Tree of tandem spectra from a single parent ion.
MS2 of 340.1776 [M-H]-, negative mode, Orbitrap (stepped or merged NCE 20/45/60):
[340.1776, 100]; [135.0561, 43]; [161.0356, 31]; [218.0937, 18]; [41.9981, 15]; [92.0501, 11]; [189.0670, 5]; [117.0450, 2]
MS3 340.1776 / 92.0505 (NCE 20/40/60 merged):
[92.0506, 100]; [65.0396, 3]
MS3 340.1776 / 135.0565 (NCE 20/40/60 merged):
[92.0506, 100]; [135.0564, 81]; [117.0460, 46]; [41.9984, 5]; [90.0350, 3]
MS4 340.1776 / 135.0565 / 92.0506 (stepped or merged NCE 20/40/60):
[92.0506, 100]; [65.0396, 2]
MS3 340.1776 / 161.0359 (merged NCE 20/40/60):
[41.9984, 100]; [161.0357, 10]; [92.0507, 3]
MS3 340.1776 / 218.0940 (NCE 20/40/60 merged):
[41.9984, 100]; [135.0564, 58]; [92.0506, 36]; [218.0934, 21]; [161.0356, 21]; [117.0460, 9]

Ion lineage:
C18H22N5O2-, minus C12H16N4O2 gives C6H6N-
C18H22N5O2-, minus C11H15N3O gives C7H7N2O-, minus CHNO gives C6H6N-
C18H22N5O2-, minus C10H17N3 gives C8H5N2O2-
C18H22N5O2-, minus C7H10N2 gives C11H12N3O2-
- Formula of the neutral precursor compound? C18H23N5O2
- Inferred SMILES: CCn1cnc2c1CCN(C(C)C(=O)Nc1ccc(C(N)=O)cc1)C2
